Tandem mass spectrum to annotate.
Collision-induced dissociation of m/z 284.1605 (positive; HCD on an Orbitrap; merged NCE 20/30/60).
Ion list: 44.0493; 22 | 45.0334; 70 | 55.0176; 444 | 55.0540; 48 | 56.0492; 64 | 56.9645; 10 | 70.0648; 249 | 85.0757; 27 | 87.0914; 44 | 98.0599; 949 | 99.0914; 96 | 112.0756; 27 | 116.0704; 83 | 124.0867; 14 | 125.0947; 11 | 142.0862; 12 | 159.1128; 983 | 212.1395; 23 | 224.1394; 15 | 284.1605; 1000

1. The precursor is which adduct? [M+H]+
2. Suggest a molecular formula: C13H21N3O4
3. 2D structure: COCC(=O)N1CCN(C(=O)C2CCCC(=O)N2)CC1
